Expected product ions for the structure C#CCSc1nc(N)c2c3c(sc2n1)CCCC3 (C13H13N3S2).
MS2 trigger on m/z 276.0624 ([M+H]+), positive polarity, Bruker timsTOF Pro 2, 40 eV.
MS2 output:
150.025	88
156.069	62
178.057	90
179.062	58
184.100	51
204.060	50
236.032	100
237.039	100
